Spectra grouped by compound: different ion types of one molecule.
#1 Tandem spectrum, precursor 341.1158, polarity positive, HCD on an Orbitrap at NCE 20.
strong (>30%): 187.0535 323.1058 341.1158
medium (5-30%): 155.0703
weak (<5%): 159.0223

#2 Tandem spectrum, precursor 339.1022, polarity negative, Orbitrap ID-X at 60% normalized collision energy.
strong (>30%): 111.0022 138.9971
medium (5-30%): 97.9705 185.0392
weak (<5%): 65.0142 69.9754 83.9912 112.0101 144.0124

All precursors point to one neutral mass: 340.1085 from 341.1158 as [M+H]+, 340.1095 from 339.1022 as [M-H]-.
formula: C15H20N2O5S
fragments: from the [M+H]+ precursor, 323.1058 C15H19N2O4S+; 187.0535 C7H11N2O2S+; 159.0223 C5H7N2O2S+; 155.0703 C8H11O3+
smiles: CCOC(=O)c1sc(NC(=O)C2CCCCC2C(=O)O)nc1C
